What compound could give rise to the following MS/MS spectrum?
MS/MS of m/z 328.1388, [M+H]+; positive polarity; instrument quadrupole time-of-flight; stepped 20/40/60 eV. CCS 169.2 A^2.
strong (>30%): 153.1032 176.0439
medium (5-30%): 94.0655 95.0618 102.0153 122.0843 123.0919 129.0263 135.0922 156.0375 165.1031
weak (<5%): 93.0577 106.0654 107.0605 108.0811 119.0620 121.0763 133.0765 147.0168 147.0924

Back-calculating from [M+H]+, 328.1388 - 1.0073 yields a neutral mass of 327.1315 Da.
Taking C14H16F3N5O from the 40 candidates at 10 ppm (+2.5 ppm error, RDBE 8).
Main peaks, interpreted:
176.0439 C6H5F3N3+, loss of C8H12N2O
165.1031 C9H13N2O+, loss of C5H4F3N3
153.1032 C8H13N2O+, loss of C6H4F3N3
135.0922 C8H11N2+, loss of C6H6F3N3O
123.0919 C7H11N2+, loss of C7H6F3N3O
Suggested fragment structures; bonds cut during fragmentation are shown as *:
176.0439 *CNc1nccc(C(F)(F)F)n1
165.1031 *CC1CCOC1c1cnn(C)c1
153.1032 *C1CCOC1c1cnn(C)c1
Solution: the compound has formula C14H16F3N5O and SMILES Cn1cc(C2OCCC2CNc2nccc(C(F)(F)F)n2)cn1.
